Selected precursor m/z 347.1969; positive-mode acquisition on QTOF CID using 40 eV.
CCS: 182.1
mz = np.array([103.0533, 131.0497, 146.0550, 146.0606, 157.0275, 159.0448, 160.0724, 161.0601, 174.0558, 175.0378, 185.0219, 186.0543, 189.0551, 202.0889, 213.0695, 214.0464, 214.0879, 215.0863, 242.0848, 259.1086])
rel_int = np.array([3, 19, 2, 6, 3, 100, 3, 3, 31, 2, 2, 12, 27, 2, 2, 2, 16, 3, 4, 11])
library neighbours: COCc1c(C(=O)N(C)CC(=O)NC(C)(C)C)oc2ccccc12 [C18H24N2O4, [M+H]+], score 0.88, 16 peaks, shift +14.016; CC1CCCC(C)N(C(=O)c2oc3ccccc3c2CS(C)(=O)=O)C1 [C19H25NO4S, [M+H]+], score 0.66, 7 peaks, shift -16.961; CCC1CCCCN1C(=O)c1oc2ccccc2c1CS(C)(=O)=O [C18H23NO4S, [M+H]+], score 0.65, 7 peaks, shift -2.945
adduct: [M+H]+
formula: C19H26N2O4
rdbe: 8
groups: amide, methoxy, benzene ring, furan
smiles: c1ccc2oc(C(=O)N(CC)CC(=O)NC(C)(C)C)c(COC)c2c1
